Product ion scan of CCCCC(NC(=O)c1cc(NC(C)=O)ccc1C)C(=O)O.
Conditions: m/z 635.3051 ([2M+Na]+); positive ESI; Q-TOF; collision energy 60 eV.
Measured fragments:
strong (>30%): 176.071 268.097
medium (5-30%): 121.029 121.065 147.044 196.076 208.101
weak (<5%): 106.065 120.082 190.083 190.087 191.070 208.095
CCS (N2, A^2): 241.6
